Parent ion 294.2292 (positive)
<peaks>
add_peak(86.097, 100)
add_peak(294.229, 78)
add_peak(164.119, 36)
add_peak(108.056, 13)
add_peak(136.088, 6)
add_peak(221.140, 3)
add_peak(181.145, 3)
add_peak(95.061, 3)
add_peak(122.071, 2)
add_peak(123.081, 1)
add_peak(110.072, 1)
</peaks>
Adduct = [M+H]+
Formula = C15H27N5O
Precursor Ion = C15H28N5O+
Smiles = CCN(CC)CC(=O)NC1CCCN(c2cnn(C)c2)C1
Instrument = Bruker timsTOF Pro 2
Collision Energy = 20/40/60 eV combined
Ccs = 174.3
